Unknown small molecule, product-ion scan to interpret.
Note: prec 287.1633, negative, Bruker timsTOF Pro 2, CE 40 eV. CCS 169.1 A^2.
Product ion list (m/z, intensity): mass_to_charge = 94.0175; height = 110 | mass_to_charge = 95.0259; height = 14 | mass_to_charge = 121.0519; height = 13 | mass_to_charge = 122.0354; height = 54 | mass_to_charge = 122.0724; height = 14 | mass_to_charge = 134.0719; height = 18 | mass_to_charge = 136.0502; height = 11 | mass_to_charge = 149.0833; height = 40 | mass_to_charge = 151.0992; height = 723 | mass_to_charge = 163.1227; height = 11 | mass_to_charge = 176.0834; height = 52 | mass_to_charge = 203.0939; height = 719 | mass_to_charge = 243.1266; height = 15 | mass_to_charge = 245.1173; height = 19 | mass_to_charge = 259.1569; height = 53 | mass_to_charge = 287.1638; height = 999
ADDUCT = [M-H]-
FRAGMENTS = 203.0939 C10H11N4O-, 176.0834 C9H10N3O-, 151.0992 C7H11N4-, 149.0833 C7H9N4-, 122.0354 C5H4N3O-
FORMULA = C14H20N6O
RDBE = 8
SMILES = CC(C)n1cnnc1C1CCN(C(=O)c2cn[nH]c2)CC1
